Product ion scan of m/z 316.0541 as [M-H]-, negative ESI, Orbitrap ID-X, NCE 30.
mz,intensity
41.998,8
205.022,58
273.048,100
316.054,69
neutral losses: CHNO (isocyanic acid) to 273.048
formula: C12H10F3N3O4
name: nilutamide
smiles: CC1(C)NC(=O)N(c2ccc([N+](=O)[O-])c(C(F)(F)F)c2)C1=O
